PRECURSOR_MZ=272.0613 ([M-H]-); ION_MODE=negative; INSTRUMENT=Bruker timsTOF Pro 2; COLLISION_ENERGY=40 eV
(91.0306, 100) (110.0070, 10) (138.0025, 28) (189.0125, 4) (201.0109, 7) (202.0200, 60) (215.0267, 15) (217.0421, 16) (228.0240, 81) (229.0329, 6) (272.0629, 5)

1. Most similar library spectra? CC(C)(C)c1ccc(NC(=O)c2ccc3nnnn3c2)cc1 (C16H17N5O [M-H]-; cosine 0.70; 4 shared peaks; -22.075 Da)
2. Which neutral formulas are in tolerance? C12H11N5OS (+0.5 ppm), C17H8FN3 (-6.0 ppm), C12H8FN5O2 (+8.7 ppm); 31 CHNOPSFCl formulas within 10 ppm
3. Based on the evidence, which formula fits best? C12H11N5OS
4. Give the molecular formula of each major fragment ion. 189.0125 C9H5N2OS-; 91.0306 C5H3N2-
5. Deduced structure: Cc1csc2[nH]c(C=Cc3cnnn3C)nc(=O)c12
